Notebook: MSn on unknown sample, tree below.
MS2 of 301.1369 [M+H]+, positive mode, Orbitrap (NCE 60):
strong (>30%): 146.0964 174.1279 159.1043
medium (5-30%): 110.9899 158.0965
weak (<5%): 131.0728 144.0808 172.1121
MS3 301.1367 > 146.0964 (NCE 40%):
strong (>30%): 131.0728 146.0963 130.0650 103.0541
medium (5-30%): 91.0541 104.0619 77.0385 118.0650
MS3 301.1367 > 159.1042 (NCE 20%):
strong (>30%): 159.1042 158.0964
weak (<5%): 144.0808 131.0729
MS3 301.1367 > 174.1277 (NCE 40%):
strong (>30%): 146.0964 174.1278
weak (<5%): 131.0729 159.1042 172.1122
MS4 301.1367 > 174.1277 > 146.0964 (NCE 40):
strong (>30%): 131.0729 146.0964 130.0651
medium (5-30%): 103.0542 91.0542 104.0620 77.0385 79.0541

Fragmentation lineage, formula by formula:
C17H21N2OS+ -(C7H9NOS)-> C10H12N+
C17H21N2OS+ -(C6H8NOS)-> C11H13N+
C17H21N2OS+ -(C5H5NOS)-> C12H16N+ -(C2H4)-> C10H12N+
Provide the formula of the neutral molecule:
C17H20N2OS
Q: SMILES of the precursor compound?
CN1CCCc2cc(CCNC(=O)c3cccs3)ccc21
